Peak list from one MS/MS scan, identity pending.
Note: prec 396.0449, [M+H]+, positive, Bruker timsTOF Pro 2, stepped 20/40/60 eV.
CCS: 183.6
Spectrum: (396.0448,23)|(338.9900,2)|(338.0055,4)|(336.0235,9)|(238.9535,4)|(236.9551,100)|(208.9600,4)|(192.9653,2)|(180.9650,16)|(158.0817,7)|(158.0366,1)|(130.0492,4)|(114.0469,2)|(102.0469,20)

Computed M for [M+H]+: 396.0449 - 1.0073 = 395.0376
The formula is C17H18BrNO5 (+2.0 ppm, RDBE 9).
Interpreting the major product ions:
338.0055 C14H13BrNO4+, loss of C3H6O
336.0235 C15H15BrNO3+, loss of C2H4O2
236.9551 C10H6BrO2+, loss of C7H13NO3
180.9650 C8H6Br+, loss of C9H13NO5
158.0817 C7H12NO3+, loss of C10H7BrO2
130.0492 C5H8NO3+, loss of C12H11BrO2
102.0469 C8H6+, loss of C9H13BrNO5
Which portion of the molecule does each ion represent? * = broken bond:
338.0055 *C(CN(*)C(=O)c1oc2ccc(Br)cc2c1C)C(=O)OC
336.0235 *C1CN(C(=O)c2oc3ccc(Br)cc3c2C)CC(C)O1
236.9551 *C(=O)c1oc2ccc(Br)cc2c1C
158.0817 *N1CC(C)OC(C(=O)OC)C1
We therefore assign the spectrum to COC(=O)C1CN(C(=O)c2oc3ccc(Br)cc3c2C)CC(C)O1, a compound of formula C17H18BrNO5.
Stereochemistry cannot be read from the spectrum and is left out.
